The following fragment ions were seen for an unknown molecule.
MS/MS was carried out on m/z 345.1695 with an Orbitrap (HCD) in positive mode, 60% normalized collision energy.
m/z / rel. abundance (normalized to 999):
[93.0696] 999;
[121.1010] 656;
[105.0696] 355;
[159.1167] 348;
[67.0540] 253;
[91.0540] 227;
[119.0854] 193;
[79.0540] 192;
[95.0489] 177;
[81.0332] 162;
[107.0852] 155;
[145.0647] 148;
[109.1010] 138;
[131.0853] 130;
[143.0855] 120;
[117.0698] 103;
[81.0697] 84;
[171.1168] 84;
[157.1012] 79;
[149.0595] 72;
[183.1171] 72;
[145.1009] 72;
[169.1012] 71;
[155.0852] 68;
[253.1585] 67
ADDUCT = [M+H]+
FORMULA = C20H24O5
NP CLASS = Terpenoids; Diterpenoids; Halimane diterpenoids
NAME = Isochiliolide lactone
SMILES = C1CC23OC(=O)C1(C)C2(C)CCC(C)C31CC(c2ccoc2)OC1=O
